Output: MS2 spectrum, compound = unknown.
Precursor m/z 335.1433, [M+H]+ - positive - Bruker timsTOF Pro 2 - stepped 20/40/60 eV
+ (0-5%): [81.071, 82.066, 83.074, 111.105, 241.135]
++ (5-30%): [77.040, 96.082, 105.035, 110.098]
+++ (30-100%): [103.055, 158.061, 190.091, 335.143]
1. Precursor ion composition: C17H23N2O3S+
2. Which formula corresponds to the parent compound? C17H22N2O3S
3. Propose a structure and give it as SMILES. CS(=O)(=O)CC1CCCCN1Cc1ncc(-c2ccccc2)o1
4. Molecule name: 2-(methanesulfonylmethyl)-1-[(5-phenyl-1,3-oxazol-2-yl)methyl]piperidine
